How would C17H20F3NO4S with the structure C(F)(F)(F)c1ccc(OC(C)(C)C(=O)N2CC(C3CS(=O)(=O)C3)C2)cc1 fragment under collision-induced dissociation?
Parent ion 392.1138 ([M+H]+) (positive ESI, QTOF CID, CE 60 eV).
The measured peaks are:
69.0338 <26> [C4H5O+]
70.0658 <70> [C4H8N+]
77.0389 <28> [C6H5+]
79.0549 <100>
81.0704 <66> [C6H9+]
82.0657 <20> [C5H8N+]
96.0810 <25> [C6H10N+]
110.0967 <28> [C7H12N+]
122.0969 <26> [C8H12N+]
124.1124 <15> [C8H14N+]
138.1281 <81> [C9H16N+]
202.0896 <49> [C9H16NO2S+]
Collision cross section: 191.6
